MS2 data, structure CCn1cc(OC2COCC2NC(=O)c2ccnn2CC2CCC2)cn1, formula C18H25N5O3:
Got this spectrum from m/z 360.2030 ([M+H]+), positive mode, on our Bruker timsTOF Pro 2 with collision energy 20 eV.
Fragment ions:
strong (>30%): 181.098 [C9H13N2O2+] 292.141 [C13H18N5O3+] 360.203 [C18H26N5O3+]
medium (5-30%): 163.088 [C9H11N2O+] 274.131 [C13H16N5O2+]
weak (<5%): 95.025 [C4H3N2O+] 198.125 [C9H16N3O2+] 248.115 [C11H14N5O2+]
CCS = 187.4
